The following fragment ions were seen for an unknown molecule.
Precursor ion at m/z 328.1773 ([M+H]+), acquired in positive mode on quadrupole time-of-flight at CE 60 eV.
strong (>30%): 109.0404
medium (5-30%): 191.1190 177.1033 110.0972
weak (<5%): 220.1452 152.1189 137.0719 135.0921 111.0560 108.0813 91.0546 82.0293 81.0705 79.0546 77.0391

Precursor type [M+H]+; M(neutral) = 328.1773 - 1.0073 = 327.1700 Da.
Mass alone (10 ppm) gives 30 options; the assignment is C17H21N5O2, error +1.5 ppm, RDBE 10.
Explaining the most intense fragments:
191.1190 C11H15N2O+, loss of C6H7N3O
177.1033 C10H13N2O+, loss of C7H9N3O
152.1189 C8H14N3+, loss of C9H8N2O2
110.0972 C7H12N+, loss of C10H10N4O2
109.0404 C5H5N2O+, loss of C12H17N3O
81.0705 C6H9+, loss of C11H13N5O2
Pieces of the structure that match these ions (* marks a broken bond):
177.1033 *C1CCCC1(*)c1nnc(C2CC2)o1
110.0972 *N1CC2CCCC2(*)C1
Assigned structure Cc1[nH]ncc1C(=O)N1CC2CCCC2(c2nnc(C3CC3)o2)C1; molecular formula C17H21N5O2.
